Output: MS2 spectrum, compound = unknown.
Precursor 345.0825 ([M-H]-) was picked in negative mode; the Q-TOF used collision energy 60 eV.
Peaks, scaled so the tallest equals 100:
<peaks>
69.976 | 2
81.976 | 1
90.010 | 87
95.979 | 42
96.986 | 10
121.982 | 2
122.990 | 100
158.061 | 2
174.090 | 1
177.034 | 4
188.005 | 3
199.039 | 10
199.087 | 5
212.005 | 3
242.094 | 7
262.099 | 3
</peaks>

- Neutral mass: 346.0900
- Which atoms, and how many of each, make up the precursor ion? C16H14FN4O2S-
- Which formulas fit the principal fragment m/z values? 199.087 C12H11N2O-, 96.986 C3HN2S-, 95.979 C3N2S-
- What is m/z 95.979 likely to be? C3N2S-
- The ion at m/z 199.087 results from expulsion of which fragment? C4H3FN2OS
- Elemental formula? C16H15FN4O2S
- Rings/DBs: 11
- Which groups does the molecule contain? amide; nitrile; benzene ring; thiazole; aryl fluoride
- Molecular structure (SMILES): CC(C)CC(=O)Nc1ccc(C(=O)Nc2ncc(C#N)s2)cc1F
- Compound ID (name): N-(5-cyano-1,3-thiazol-2-yl)-3-fluoro-4-(3-methylbutanamido)benzamide
